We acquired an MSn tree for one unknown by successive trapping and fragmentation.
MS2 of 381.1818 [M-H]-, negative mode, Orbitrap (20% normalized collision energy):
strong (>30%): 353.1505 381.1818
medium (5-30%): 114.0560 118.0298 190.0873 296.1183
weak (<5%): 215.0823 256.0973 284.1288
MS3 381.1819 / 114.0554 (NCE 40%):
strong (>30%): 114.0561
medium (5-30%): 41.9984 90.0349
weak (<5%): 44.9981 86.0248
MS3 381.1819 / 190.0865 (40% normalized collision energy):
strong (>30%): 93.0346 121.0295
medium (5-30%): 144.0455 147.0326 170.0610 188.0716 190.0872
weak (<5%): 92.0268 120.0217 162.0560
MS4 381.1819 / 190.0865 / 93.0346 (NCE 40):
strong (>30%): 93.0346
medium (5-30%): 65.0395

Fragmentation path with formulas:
C22H25N2O4-, minus C11H13NO2 gives C11H12NO2-, minus C5H7NO gives C6H5O-
formula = C22H26N2O4
smiles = c1(OCC)ccccc1C(=O)N1CCCC1C(=O)NCCc1ccc(O)cc1
